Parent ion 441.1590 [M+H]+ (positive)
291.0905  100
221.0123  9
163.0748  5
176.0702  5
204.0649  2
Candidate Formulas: C22H24N4O4S (-0.2 ppm), C10H24F4N10OS2 (+1.2 ppm), C13H24N6O11 (+3.2 ppm), C19H30F2O5S2 (+3.3 ppm); 120 CHNOPSFCl formulas within 5 ppm
Formula: C22H24N4O4S
Fragments: 291.0905 C13H15N4O2S+; 221.0123 C8H5N4O2S+; 163.0748 C10H11O2+
Rdbe: 13
Smiles: CCOc1ccc(C(=O)Cn2nc3n(CCC(C)C)c(=O)c4sccc4n3c2=O)cc1
Instrument: Orbitrap ID-X
Collision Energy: 30% (normalized)
